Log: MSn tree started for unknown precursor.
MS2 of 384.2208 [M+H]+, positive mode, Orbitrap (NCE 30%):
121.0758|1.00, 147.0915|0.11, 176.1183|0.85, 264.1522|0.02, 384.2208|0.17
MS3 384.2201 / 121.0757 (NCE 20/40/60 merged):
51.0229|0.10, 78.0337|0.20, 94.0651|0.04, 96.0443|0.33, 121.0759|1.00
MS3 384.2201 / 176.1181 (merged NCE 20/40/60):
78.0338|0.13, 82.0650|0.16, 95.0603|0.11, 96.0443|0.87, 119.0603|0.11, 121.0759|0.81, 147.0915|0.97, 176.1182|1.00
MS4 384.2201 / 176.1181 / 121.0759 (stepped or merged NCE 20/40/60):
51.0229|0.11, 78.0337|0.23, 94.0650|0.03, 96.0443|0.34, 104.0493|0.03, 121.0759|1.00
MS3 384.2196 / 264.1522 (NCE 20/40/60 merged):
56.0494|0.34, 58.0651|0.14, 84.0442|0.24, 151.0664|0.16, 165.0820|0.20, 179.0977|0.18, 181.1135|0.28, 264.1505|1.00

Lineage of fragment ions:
C21H27FN5O+, minus C14H18FN3O gives C7H9N2+
C21H27FN5O+, minus C11H13FN2O gives C10H14N3+, minus C3H5N gives C7H9N2+
C21H27FN5O+, minus C7H8N2 gives C14H19FN3O+
{"formula": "C21H26FN5O", "smiles": "CN1CCCN(C(=O)CN2CCN(c3ccccn3)CC2)c2ccc(F)cc21"}
